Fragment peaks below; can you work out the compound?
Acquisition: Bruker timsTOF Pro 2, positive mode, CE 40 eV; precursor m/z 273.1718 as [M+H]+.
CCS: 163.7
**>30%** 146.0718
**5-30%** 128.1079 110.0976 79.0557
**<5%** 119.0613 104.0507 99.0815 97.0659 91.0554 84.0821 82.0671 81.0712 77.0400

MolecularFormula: C15H20N4O. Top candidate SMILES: c1ccc(-n2cnnc2CNCC2CCCCO2)cc1.
